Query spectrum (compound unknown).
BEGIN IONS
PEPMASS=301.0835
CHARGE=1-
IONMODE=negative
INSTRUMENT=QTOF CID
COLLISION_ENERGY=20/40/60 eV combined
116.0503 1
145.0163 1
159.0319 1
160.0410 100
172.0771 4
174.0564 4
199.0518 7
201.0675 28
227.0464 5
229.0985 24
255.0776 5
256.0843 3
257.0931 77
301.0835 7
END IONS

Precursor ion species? [M-H]-. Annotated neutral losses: CO2 (carbon dioxide) to 257.0931. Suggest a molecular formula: C15H14N2O5. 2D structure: C1CCC(C(=O)O)N1C(=O)c1ccc2c(c1)C(=O)N(C)C2=O.
